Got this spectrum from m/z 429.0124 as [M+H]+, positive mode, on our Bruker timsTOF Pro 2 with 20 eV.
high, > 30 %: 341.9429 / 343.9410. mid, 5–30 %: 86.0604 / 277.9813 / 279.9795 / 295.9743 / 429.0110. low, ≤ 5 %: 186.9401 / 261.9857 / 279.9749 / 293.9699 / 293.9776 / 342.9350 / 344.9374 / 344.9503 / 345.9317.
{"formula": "C16H17BrN2O5S", "fragments": "341.9429 C12H9BrNO4S+, 277.9813 C12H9BrNO2+, 261.9857 C12H9BrNO+, 186.9401 C6H4BrO2+, 86.0604 C4H8NO+", "smiles": "Cc1cc(Br)oc1C(=O)Nc1ccc(S(=O)(=O)N2CCOCC2)cc1"}
